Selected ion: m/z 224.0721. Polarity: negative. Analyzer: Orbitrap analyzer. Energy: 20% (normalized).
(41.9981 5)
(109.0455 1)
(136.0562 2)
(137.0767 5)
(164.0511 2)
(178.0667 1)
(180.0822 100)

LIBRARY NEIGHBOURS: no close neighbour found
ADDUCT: [M-H]-
CANDIDATE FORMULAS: C7H11N7S (-1.3 ppm), C9H14F3NS (-2.3 ppm), C11H12FNO3 (-3.3 ppm), C6H15N3O4S (+4.7 ppm); 8 CHNOPSFCl formulas within 5 ppm
FORMULA: C11H12FNO3
DIAGNOSTIC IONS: 41.9981 = cyanate
NAME: 2-acetamido-2-(4-fluoro-3-methylphenyl)acetic acid
SMILES: CC(=O)NC(C(=O)O)c1ccc(F)c(C)c1
